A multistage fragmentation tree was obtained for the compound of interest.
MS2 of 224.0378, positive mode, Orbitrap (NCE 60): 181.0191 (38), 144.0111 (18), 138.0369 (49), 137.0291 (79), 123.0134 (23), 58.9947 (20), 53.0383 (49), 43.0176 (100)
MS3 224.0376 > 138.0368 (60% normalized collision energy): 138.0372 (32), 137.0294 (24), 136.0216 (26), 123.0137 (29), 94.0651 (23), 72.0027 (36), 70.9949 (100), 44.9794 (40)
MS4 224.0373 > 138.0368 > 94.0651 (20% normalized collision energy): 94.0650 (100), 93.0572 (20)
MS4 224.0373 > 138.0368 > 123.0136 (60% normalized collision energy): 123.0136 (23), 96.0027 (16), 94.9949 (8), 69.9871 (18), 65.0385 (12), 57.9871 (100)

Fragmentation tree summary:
C10H10NO3S+ -(C3H2O3)-> C7H8NS+ -(CS)-> C6H8N+
C10H10NO3S+ -(C3H2O3)-> C7H8NS+ -(CH3)-> C6H5NS+
Adduct	[M+H]+
Formula	C10H9NO3S
Name	4-methyl-2-(5-methylfuran-2-yl)-1,3-thiazole-5-carboxylic acid
Smiles	Cc1ccc(-c2nc(C)c(C(=O)O)s2)o1
